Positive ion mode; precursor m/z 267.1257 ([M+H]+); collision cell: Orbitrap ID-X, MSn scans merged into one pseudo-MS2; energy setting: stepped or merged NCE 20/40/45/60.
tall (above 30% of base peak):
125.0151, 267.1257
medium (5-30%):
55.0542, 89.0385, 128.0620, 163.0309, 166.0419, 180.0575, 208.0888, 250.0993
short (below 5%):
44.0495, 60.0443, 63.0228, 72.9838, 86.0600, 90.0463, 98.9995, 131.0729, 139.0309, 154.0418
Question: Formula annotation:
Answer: C14H19ClN2O
Question: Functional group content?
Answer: amide, secondary amine, benzene ring, piperidine, aryl chloride
Question: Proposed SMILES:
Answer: CC(=O)NC1CCNC(Cc2ccc(Cl)cc2)C1
